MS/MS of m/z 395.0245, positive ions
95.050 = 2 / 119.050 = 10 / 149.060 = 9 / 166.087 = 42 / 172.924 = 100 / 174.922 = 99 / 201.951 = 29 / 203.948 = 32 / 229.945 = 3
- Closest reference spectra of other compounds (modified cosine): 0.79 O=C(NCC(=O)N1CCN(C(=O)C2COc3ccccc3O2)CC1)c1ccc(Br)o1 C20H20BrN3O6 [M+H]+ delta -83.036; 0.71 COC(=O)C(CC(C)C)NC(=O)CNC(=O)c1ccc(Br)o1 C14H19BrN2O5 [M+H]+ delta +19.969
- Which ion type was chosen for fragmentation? [M+H]+
- Molecular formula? C16H15BrN2O5
- Which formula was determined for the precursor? C16H16BrN2O5+
- Record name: 2-[(5-bromofuran-2-yl)formamido]-N-[(2,3-dihydro-1,4-benzodioxin-2-yl)methyl]acetamide
- Report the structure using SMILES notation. O=C(CNC(=O)c1ccc(Br)o1)NCC1COc2ccccc2O1
- Which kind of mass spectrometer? Bruker timsTOF Pro 2
- Collision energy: 40 eV
- Collision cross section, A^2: 172.6
